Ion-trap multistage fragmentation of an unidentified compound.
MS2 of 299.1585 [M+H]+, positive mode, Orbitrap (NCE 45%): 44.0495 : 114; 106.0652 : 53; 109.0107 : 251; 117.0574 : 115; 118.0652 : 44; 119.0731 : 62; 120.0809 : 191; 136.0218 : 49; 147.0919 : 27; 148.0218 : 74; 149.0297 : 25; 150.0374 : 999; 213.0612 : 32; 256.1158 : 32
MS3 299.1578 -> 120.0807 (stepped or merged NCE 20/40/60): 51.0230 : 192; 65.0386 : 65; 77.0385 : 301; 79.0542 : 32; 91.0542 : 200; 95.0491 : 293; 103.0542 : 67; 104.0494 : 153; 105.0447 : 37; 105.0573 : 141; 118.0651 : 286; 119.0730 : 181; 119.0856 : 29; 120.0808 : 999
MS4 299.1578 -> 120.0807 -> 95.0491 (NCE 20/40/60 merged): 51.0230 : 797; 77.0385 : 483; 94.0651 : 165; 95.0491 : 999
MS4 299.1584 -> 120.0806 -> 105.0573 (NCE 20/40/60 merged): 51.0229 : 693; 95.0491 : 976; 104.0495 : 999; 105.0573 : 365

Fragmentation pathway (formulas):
C18H23N2S+ -(C10H13NS)-> C8H10N+ -(CH3)-> C7H7N+
- Composition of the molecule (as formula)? C18H22N2S
- What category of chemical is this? Piperazines
- Can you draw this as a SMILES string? Cc1ccc(Sc2ccccc2N2CCNCC2)c(C)c1
- What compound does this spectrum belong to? Vortioxetine
